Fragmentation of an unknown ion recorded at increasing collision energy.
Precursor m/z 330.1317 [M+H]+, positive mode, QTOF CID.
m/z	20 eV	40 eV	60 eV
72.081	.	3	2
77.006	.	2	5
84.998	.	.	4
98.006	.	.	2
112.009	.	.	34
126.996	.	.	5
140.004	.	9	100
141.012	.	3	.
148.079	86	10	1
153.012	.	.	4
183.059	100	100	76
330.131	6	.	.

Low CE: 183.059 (C8H11N2OS+) most intense. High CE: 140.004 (C5H4N2OS+) most intense.
fragments: 183.059 C8H11N2OS+, 148.079 C6H14NOS+, 140.004 C5H4N2OS+, 112.009 C4H4N2S+
formula: C14H23N3O2S2
smiles: CC(C)Cc1cnc(NC(=O)N2CCS(=O)C(C)(C)C2)s1
